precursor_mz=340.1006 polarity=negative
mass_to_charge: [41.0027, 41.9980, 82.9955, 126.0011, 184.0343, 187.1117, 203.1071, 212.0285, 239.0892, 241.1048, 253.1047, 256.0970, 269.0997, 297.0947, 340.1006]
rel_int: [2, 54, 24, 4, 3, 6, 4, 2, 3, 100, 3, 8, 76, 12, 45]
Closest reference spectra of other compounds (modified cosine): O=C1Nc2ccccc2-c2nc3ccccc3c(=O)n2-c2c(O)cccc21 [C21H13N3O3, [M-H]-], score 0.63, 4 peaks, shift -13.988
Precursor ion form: [M-H]-
What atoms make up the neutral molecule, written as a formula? C19H19NO3S
Peak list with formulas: 297.0947 C18H17O2S-, 269.0997 C17H17OS-, 256.0970 C15H14NO3-, 241.1048 C16H17S-, 187.1117 C13H15O-, 82.9955 C4H3S-, 41.9980 CNO-
Which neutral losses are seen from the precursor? CHNO (isocyanic acid) to 297.0947
Assigned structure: c1cc(C2NC(=O)C(O)=C2C(=O)c2cccs2)ccc1C(C)(C)C
MS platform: Orbitrap ID-X
Collision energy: NCE 45
